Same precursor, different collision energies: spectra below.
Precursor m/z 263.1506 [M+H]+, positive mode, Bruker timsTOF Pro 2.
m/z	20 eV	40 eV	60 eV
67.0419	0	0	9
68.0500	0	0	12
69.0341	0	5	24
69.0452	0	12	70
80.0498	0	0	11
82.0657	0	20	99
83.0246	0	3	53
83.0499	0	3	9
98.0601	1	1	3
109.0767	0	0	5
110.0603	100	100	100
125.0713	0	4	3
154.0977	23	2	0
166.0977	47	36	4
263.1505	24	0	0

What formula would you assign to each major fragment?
166.0977 C8H12N3O+; 154.0977 C7H12N3O+; 110.0603 C6H8NO+; 83.0246 C3H3N2O+; 82.0657 C5H8N+; 80.0498 C5H6N+; 69.0452 C3H5N2+; 68.0500 C4H6N+
Anyone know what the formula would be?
C13H18N4O2
Predicted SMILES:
Cc1noc(C2CCN(Cc3nc(C)c(C)o3)C2)n1
